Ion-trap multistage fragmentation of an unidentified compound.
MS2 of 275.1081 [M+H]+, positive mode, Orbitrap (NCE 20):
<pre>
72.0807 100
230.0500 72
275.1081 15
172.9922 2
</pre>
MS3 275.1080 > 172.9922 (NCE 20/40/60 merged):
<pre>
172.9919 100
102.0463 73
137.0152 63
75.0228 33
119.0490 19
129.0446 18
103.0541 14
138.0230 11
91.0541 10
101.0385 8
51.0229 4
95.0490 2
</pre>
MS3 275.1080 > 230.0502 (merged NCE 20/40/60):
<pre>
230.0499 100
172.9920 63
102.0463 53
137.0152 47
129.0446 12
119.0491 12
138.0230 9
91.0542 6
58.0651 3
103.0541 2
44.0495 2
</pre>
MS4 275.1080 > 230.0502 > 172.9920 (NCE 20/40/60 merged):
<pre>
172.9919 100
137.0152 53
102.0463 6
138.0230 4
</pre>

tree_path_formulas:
C13H21Cl2N2+ -(C5H14N2)-> C8H7Cl2+
C13H21Cl2N2+ -(C2H7N)-> C11H14Cl2N+ -(C3H7N)-> C8H7Cl2+
FORMULA	C13H20Cl2N2
SMILES	CN(C)CCN(C)CCc1ccc(Cl)c(Cl)c1
